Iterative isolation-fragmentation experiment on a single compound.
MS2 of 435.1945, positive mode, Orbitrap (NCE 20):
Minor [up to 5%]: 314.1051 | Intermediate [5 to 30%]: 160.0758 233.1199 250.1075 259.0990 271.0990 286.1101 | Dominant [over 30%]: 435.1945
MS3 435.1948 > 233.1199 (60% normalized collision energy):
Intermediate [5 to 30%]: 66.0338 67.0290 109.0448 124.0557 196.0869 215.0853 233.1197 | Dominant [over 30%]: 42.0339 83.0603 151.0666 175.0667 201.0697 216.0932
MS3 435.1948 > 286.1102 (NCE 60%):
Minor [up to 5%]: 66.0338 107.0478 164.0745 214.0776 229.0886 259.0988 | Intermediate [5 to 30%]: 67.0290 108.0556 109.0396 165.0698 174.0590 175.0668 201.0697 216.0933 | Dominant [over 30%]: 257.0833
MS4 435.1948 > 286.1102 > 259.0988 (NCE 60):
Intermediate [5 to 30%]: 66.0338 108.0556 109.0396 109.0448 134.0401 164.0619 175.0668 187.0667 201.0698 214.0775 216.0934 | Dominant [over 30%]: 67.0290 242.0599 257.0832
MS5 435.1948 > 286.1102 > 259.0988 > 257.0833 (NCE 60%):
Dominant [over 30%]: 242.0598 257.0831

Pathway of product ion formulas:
C23H24FN6O2+ -(C9H11NO)-> C14H13FN5O+ -(CHN)-> C13H12FN4O+ -(H2)-> C13H10FN4O+
Q: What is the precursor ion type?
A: [M+H]+
Q: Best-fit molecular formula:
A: C23H23FN6O2
Q: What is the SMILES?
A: CCc1ccc(NC(=O)Cn2nc3cc(C)nc(Nc4ccc(F)c(C)c4)n3c2=O)cc1
